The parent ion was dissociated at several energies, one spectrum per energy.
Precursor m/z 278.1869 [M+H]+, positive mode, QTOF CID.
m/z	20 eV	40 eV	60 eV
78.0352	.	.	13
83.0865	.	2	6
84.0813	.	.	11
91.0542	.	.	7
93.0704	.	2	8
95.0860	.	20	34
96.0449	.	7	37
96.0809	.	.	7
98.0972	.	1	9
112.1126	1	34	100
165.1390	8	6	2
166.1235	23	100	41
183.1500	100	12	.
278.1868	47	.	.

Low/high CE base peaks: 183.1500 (C10H19N2O+) / 112.1126 (C7H14N+).
fragments: 183.1500 C10H19N2O+; 166.1235 C10H16NO+; 112.1126 C7H14N+; 96.0449 C5H6NO+; 95.0860 C7H11+; 84.0813 C5H10N+; 78.0352 C5H4N+
formula: C15H23N3O2
smiles: CC1CCCN(C(=O)CCn2ccccc2=O)C1CN
